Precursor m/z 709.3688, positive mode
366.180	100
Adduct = [2M+Na]+
Formula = C19H25N3O3
Rdbe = 9
Instrument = Bruker timsTOF Pro 2
Collision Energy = stepped 20/40/60 eV
Ccs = 266.7
